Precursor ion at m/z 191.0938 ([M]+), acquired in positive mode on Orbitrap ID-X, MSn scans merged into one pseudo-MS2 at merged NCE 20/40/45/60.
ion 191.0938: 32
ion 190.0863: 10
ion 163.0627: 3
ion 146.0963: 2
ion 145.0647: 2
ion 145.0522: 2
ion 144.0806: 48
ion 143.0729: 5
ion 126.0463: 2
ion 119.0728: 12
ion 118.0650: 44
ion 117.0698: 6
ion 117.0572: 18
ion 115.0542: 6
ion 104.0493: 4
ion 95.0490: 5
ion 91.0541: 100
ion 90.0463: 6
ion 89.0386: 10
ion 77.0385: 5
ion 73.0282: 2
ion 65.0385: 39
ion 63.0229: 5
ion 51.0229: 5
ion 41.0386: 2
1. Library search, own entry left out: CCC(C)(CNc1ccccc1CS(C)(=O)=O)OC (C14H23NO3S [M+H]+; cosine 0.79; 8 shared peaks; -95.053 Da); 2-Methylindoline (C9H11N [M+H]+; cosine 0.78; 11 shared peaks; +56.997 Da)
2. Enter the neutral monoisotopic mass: 191.0946
3. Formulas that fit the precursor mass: C11H13NO2 (-1.5 ppm), C6H14ClN5 (+3.0 ppm)
4. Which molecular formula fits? C11H13NO2
5. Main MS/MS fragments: 190.0863 C11H12NO2+; 144.0806 C10H10N+; 119.0728 C8H9N+; 118.0650 C8H8N+; 117.0572 C8H7N+; 91.0541 C7H7+; 89.0386 C7H5+; 65.0385 C5H5+
6. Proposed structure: O=C(O)C1CCN(c2ccccc2)C1
